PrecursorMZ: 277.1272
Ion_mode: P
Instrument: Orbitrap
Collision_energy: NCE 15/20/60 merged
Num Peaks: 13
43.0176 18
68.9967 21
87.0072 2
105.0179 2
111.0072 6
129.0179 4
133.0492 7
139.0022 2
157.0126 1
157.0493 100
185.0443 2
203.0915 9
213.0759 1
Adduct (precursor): [M+H]+. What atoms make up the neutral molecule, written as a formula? C12H20O7. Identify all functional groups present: ester; alcohol. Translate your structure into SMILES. C(C(=O)OCC)C(O)(CC(=O)OCC)C(=O)OCC. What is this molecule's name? Triethyl.
